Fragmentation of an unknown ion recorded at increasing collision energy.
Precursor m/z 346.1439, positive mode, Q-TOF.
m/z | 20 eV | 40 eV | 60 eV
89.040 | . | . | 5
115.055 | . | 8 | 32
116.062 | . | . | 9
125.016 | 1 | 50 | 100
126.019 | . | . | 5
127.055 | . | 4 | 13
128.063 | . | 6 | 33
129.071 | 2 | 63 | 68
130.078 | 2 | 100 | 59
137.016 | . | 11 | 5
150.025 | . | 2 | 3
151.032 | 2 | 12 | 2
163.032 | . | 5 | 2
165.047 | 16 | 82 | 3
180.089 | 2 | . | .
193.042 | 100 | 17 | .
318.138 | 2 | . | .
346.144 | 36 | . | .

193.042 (C11H10ClO+) dominates at low energy and 125.016 (C7H6Cl+) at high energy.
Which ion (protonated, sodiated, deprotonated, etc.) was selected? [M+H]+
MolecularFormula: C17H20ClN5O
Translate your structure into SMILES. O=C(N1CCCC(c2nnn[nH]2)C1)C1(Cc2ccccc2Cl)CC1
